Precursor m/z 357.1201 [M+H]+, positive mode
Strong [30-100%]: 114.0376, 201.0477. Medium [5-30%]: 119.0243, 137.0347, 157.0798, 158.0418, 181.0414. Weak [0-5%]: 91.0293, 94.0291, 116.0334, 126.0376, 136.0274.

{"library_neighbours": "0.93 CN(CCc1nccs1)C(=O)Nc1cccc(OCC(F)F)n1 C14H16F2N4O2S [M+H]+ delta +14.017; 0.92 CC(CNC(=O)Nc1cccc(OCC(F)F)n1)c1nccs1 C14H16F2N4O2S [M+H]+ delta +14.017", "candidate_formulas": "C15H18F2N4O2S (+2.7 ppm), C12H25ClN4O2S2 (+5.8 ppm), C15H15F3N4O3 (+9.0 ppm); 100 CHNOPSFCl formulas within 10 ppm", "formula": "C15H18F2N4O2S", "precursor_ion": "C15H19F2N4O2S+", "fragments": "181.0414 C8H6FN2O2+, 158.0418 C7H6F2NO+, 157.0798 C7H13N2S+, 137.0347 C6H5N2O2+, 136.0274 C6H4N2O2+, 126.0376 C6H8NS+, 119.0243 C6H3N2O+, 114.0376 C5H8NS+", "smiles": "Cc1cnc(CCN(C)C(=O)Nc2cccc(OCC(F)F)n2)s1", "instrument": "Bruker timsTOF Pro 2", "collision_energy": "40 eV", "ccs": "181.1"}
